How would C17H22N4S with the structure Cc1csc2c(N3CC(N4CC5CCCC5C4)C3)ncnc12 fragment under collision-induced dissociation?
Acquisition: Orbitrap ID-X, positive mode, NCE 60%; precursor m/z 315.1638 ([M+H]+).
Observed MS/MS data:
178.043 / 100 [C8H8N3S+]
124.112 / 31 [C8H14N+]
134.071 / 25
206.074 / 21 [C10H12N3S+]
204.059 / 13 [C10H10N3S+]
150.127 / 12 [C10H16N+]
136.112 / 10 [C9H14N+]
151.097 / 9
81.070 / 7 [C6H9+]
149.017 / 7 [C7H5N2S+]
151.032 / 7 [C7H7N2S+]
192.059 / 6 [C9H10N3S+]
